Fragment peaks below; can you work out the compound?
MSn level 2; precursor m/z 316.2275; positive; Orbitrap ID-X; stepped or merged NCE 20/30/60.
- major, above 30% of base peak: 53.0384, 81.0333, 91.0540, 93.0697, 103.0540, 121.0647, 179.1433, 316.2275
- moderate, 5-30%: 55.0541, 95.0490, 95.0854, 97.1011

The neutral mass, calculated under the [M+H]+ assumption, is 316.2275 - 1.0073 = 315.2202 Da.
Candidate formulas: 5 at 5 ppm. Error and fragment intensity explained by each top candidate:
C20H29NO2 +1.3 ppm, 100%
C17H30FNO3 -2.4 ppm, 63%
C15H30ClN5 +4.0 ppm, 49%
C20H29NO2 was retained as the molecular formula: +1.3 ppm, RDBE 7, best fragment agreement.
MS2 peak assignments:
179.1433 C12H19O+, loss of C8H11NO
121.0647 C8H9O+, loss of C12H21NO
103.0540 C8H7+, loss of C12H23NO2
93.0697 C7H9+, loss of C13H21NO2
91.0540 C7H7+, loss of C13H23NO2; benzyl/tropylium
81.0333 C5H5O+, loss of C15H25NO
53.0384 C4H5+, loss of C16H25NO2
Possible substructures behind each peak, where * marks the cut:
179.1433 *C(=O)C=CC=CCCCCCCC
121.0647 *CCc1ccc(O)cc1
103.0540 *CCc1ccc(*)cc1
93.0697 *C=CC=CCCC*
Assigned: (2E,4E)-N-[2-(4-hydroxyphenyl)ethyl]dodeca-2,4-dienamide / C20H29NO2 / CCCCCCCC=CC=CC(=O)NCCc1ccc(O)cc1
